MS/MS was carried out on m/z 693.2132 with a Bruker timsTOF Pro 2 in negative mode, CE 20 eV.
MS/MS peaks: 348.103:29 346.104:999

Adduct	[2M-H]-
Formula	C14H19F2N3O3S
Fragments	346.104 C14H18F2N3O3S-
